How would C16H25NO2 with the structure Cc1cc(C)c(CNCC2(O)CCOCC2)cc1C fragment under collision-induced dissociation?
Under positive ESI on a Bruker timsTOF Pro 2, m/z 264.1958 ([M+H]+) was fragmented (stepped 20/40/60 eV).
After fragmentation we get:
# strong (above 30% of base peak)
133.102
# medium (5-30%)
105.071, 91.055, 117.070
# weak (below 5%)
118.078, 115.055, 77.039, 79.055
